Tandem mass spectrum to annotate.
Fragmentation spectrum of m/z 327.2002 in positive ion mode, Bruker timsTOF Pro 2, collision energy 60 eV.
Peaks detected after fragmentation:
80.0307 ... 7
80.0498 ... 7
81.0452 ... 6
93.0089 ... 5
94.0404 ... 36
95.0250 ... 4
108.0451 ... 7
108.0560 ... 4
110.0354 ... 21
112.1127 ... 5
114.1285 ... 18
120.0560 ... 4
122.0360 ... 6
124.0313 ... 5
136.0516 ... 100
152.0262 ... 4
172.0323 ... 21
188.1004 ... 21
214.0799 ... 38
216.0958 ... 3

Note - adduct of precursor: [M+H]+. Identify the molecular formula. C16H24F2N4O. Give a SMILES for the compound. CCC1C(C)CCN1C(=O)c1cnn2c1NC(C)CC2C(F)F.
